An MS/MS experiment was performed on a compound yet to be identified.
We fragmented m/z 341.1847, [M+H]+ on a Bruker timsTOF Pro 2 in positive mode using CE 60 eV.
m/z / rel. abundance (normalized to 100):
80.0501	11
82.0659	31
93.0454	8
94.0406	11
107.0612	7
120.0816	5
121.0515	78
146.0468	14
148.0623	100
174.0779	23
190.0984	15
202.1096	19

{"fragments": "148.0623 C6H6N5+; 121.0515 C5H5N4+; 82.0659 C5H8N+", "formula": "C16H20N8O", "rdbe": "11", "smiles": "NC1(c2noc(C3CCN(c4ccc5nncn5n4)CC3)n2)CCC1"}
